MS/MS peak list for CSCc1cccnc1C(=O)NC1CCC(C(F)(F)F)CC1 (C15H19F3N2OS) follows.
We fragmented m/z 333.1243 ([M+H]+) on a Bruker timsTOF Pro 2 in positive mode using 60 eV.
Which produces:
m/z 92.0501[100];107.0609[49] (C6H7N2+);80.0501[26];135.0556[22] (C7H7N2O+);138.0376[16] (C7H8NS+);104.0499[7] (C7H6N+);117.0454[5].
